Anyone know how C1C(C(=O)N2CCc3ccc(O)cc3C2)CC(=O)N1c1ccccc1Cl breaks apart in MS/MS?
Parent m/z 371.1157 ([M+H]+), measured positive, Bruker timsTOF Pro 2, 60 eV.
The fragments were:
77.0396 | 25% / 104.0500 | 5% / 105.0706 | 6% / 121.0657 | 7% / 133.0657 | 4% / 140.0267 | 100% / 150.0923 | 9%
CCS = 189.8
